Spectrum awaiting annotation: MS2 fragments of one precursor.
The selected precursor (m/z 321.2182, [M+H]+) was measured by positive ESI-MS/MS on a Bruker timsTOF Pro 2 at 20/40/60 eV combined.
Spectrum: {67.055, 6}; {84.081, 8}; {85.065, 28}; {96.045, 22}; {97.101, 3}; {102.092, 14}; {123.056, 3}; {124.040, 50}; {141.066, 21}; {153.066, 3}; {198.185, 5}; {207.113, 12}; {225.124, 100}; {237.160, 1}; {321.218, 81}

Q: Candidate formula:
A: C18H28N2O3
Q: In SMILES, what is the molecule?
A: c1(C)cc(CC(=O)N(CC2CCCO2)C2CCC(C)CC2)no1
Q: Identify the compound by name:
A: 2-(5-methyl-1,2-oxazol-3-yl)-N-(4-methylcyclohexyl)-N-[(oxolan-2-yl)methyl]acetamide
